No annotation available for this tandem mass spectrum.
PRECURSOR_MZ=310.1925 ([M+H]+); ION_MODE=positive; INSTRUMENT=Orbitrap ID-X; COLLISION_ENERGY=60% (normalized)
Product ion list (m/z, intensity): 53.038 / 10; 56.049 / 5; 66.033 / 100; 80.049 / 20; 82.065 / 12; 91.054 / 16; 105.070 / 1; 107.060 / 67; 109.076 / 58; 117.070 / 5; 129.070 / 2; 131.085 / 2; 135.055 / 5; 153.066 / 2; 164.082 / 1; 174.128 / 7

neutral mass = 309.1841
precursor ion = C19H24N3O+
fragments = 109.076 C6H9N2+, 107.060 C6H7N2+, 66.033 C4H4N+
diagnostic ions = 91.054 = benzyl/tropylium
formula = C19H23N3O
rdbe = 10
groups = amide; benzene ring; piperidine; pyrimidine
smiles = Cc1ncnc(C(=O)N2CCC(Cc3ccccc3)CC2)c1C
